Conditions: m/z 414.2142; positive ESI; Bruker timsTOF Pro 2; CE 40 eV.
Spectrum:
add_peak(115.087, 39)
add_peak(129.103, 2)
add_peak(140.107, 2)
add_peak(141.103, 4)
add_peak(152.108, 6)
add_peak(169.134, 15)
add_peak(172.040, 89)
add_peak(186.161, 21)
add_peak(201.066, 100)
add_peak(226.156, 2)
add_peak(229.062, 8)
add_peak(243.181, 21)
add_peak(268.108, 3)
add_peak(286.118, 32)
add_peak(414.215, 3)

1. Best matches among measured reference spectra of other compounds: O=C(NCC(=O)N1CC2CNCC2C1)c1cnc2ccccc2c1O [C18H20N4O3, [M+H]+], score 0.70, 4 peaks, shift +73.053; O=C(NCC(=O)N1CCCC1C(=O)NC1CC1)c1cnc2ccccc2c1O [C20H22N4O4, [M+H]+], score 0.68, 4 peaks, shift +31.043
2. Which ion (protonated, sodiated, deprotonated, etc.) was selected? [M+H]+
3. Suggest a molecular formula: C21H27N5O4
4. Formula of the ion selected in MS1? C21H28N5O4+
5. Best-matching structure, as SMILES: NC(=O)C1CCCN(CCCNC(=O)CNC(=O)c2cnc3ccccc3c2O)C1
